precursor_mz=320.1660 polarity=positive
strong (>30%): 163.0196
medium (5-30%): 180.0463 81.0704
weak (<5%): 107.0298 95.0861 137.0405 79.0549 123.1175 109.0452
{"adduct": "[M+H]+", "neutral_mass": "319.1584", "formula": "C18H22FNO3", "precursor_ion": "C18H23FNO3+", "smiles": "O=C(NCC1(CCO)CCCCC1)c1cc2cc(F)ccc2o1", "name": "5-fluoro-N-{[1-(2-hydroxyethyl)cyclohexyl]methyl}-1-benzofuran-2-carboxamide", "instrument": "Bruker timsTOF Pro 2", "collision_energy": "40 eV", "ccs": "177.3"}
